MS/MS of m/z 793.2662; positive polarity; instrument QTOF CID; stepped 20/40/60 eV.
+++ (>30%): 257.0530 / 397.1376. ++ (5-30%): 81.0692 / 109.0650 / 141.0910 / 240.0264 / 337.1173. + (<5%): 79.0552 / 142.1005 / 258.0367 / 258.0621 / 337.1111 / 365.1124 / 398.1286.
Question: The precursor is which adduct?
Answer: [2M+H]+
Question: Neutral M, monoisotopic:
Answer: 396.1297
Question: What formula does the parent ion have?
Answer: C38H39F6N4O8+
Question: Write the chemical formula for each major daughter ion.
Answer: 141.0910 C8H13O2+, 109.0650 C7H9O+, 81.0692 C6H9+
Question: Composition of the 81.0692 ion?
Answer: C6H9+
Question: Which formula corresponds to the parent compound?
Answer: C19H19F3N2O4
Question: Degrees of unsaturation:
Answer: 10
Question: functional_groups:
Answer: ester, amide, methoxy, benzene ring, trifluoromethyl
Question: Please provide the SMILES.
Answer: COC(=O)C1CCC(NC(=O)c2cc(-c3ccccc3C(F)(F)F)on2)CC1
